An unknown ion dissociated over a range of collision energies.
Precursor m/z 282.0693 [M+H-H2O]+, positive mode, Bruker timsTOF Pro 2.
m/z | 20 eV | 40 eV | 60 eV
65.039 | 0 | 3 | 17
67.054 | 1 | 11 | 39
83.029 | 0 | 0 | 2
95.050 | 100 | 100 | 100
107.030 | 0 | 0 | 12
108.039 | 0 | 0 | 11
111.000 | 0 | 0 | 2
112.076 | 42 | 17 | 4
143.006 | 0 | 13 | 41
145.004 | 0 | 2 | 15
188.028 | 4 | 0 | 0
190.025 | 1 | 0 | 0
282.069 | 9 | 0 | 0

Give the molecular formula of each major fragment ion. 143.006 C7H5ClF+, 112.076 C6H10NO+, 108.039 C7H5F+, 107.030 C7H4F+, 95.050 C6H7O+, 67.054 C5H7+, 65.039 C5H5+
Chemical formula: C14H15ClFNO3
Identify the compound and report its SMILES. O=C(Cc1ccc(F)cc1Cl)NC1CCCC1C(=O)O
